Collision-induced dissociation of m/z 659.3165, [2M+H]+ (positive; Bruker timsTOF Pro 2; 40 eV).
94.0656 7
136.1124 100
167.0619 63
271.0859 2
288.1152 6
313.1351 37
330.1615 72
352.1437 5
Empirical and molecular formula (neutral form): C18H20FN3O2
Write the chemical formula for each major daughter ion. 330.1615 C18H21FN3O2+; 313.1351 C18H18FN2O2+; 167.0619 C8H8FN2O+; 136.1124 C9H14N+; 94.0656 C6H8N+
Enter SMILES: CC(C)N(C(=O)CNc1ccc(F)c(C(N)=O)c1)c1ccccc1
